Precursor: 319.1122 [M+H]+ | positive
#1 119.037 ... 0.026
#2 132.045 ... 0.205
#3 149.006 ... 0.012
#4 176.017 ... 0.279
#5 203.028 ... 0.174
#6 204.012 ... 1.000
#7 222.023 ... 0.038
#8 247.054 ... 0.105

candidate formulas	C16H18N2O3S (+3.5 ppm), C10H18ClF3N4O2 (-6.6 ppm), C9H19FN2O9 (-8.0 ppm), C18H19ClO3 (+8.3 ppm); 65 CHNOPSFCl formulas within 10 ppm
formula	C16H18N2O3S
smiles	CC1CCOCCN1C(=O)c1csc(-c2ccc(O)cc2)n1
instrument	Bruker timsTOF Pro 2
collision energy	40 eV
ccs	175.6
